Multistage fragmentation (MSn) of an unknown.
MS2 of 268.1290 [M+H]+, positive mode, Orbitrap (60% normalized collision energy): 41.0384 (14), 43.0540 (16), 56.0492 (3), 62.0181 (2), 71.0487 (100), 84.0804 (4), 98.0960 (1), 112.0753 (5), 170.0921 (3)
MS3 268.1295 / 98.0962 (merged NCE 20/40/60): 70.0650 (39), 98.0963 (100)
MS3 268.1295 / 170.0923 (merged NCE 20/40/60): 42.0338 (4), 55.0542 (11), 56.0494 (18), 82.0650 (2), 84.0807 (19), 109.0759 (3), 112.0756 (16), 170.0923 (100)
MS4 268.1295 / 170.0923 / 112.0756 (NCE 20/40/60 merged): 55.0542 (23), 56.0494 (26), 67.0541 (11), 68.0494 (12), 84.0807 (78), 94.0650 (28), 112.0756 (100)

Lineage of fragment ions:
C12H18N3O4+, minus C6H6N2O4 gives C6H12N+
C12H18N3O4+, minus C5H6O2 gives C7H12N3O2+, minus CH2N2O gives C6H10NO+
{"formula": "C12H17N3O4", "smiles": "O=C(C1CCCO1)N1CCC(c2n[nH]c(=O)o2)CC1"}
